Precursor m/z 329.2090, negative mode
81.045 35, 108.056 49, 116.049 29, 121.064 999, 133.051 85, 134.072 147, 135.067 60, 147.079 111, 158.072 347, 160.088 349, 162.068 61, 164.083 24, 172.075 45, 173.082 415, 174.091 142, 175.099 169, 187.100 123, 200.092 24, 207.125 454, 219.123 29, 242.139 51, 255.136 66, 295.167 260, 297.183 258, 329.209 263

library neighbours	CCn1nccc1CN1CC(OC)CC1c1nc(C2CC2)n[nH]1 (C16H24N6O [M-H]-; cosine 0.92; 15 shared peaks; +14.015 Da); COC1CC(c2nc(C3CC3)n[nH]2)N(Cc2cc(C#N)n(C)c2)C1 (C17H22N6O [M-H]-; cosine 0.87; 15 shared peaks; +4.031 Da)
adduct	[M-H]-
candidate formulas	C17H26N6O (-1.6 ppm), C19H29F3O (-2.3 ppm), C16H30F4O2 (-5.8 ppm), C16H31ClN4O (-7.2 ppm), C21H30O3 (-9.7 ppm); 18 CHNOPSFCl formulas within 10 ppm
formula	C17H26N6O
smiles	COC1CC(c2nc(C3CC3)n[nH]2)N(Cc2ccnn2C(C)C)C1
instrument	Bruker timsTOF Pro 2
collision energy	40 eV
ccs	193.7
